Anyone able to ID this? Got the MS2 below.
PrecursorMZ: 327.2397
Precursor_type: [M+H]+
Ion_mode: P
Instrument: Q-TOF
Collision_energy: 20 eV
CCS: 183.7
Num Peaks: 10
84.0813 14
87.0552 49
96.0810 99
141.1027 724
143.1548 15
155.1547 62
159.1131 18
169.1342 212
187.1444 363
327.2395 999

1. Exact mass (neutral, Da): 326.2318
2. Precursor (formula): C16H31N4O3+
3. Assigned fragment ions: 187.1444 C9H19N2O2+; 169.1342 C9H17N2O+; 141.1027 C7H13N2O+; 96.0810 C6H10N+; 87.0552 C3H7N2O+
4. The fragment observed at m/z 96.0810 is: C6H10N+
5. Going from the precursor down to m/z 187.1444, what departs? C7H12N2O
6. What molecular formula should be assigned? C16H30N4O3
7. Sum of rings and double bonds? 4
8. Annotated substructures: amide, tertiary amine, urea, piperidine
9. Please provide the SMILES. CC1CCCCN1CCNC(=O)N1CCC(OCC(N)=O)CC1
